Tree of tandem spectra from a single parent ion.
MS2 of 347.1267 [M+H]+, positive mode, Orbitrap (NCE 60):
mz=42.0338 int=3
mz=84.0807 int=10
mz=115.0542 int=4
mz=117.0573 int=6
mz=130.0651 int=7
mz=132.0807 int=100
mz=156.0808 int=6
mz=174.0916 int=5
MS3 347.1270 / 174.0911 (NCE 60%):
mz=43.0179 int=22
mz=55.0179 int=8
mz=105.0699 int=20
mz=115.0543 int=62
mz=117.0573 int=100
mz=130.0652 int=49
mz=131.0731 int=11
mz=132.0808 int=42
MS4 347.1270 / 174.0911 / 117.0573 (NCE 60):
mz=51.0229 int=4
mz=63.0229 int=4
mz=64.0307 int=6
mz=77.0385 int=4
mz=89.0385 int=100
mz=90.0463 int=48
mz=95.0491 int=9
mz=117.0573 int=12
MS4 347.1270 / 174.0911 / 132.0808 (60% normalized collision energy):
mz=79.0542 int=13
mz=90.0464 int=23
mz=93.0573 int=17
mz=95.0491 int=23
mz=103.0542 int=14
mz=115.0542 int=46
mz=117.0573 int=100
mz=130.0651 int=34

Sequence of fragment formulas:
C17H20ClN4O2+, minus C6H8ClN3O gives C11H12NO+, minus C3H5O gives C8H7N+
C17H20ClN4O2+, minus C6H8ClN3O gives C11H12NO+, minus C2H2O gives C9H10N+
{"formula": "C17H19ClN4O2", "smiles": "CC(=O)N1CCC(NC(=O)CCn2cc(Cl)cn2)c2ccccc21"}
